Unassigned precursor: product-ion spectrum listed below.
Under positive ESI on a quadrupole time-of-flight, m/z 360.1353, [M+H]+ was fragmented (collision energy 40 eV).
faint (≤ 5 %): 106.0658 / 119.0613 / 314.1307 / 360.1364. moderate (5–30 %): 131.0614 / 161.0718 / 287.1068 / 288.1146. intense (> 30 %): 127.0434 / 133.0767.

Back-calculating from [M+H]+, 360.1353 - 1.0073 yields a neutral mass of 359.1280 Da.
formula_candidates=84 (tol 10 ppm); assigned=C18H18FN3O4; error=-0.3 ppm; rdbe=11
MS2 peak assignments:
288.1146 C15H15FN3O2+, loss of C3H4O2
127.0434 C6H6FNO+, loss of C12H13N2O3
Annotation: O(c1ccc(NC(=O)C2CCc3ncncc3C2)cc1F)C(C)C(=O)O, C18H18FN3O4
Stereoisomers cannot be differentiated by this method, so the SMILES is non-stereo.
